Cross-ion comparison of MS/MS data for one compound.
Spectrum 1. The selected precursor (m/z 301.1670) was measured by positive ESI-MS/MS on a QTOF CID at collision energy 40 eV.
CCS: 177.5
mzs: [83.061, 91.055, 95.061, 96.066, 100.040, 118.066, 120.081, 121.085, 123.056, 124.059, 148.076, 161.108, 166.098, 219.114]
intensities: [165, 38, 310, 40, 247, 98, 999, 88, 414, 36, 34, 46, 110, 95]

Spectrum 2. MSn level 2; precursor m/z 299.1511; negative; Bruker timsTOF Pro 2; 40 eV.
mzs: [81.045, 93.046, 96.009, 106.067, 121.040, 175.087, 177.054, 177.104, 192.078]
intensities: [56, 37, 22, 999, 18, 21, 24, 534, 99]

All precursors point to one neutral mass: 300.1597 from 301.1670 as [M+H]+; 300.1584 from 299.1511 as [M-H]-.
Identify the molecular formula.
C16H20N4O2
Exercise: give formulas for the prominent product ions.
from the [M+H]+ precursor, 123.056 C6H7N2O+, 120.081 C8H10N+, 100.040 C4H6NO2+, 95.061 C5H7N2+, 83.061 C4H7N2+
Translate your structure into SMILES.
Cc1ccc(NC(=O)CN(C)C(=O)Cn2ccnc2C)cc1
